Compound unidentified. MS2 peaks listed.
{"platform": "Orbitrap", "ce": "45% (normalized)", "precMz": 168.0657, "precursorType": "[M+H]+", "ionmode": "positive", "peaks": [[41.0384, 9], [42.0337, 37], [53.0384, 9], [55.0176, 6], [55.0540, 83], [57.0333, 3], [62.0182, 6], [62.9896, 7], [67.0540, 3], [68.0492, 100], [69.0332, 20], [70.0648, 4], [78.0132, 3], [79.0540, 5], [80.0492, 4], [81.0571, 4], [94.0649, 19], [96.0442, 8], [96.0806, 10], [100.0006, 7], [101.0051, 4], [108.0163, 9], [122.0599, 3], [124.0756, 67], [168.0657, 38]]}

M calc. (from [M+H]+): 168.0657 - 1.0073 = 167.0584 Da
We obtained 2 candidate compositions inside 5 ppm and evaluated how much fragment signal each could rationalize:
C8H9NO3 +1.1 ppm, 92%
C6H11F2NS +2.4 ppm, 62%
Anyone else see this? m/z 124.0756 fits C7H10NO+ from C8H9NO3 but nothing from C6H11F2NS.
Formula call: C8H9NO3 | +1.1 ppm | RDBE 5
What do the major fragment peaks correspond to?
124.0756 C7H10NO+, loss of carbon dioxide (CO2)
96.0806 C6H10N+, loss of C2O3
96.0442 C5H6NO+, loss of C3H4O2
94.0649 C6H8N+, loss of C2H2O3
80.0492 C5H6N+, loss of C3H4O3
68.0492 C4H6N+, loss of C4H4O3
41.0384 C3H5+, loss of C5H5NO3
Identified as Cc1nc(C2CC2)oc1C(=O)O (molecular formula C8H9NO3).
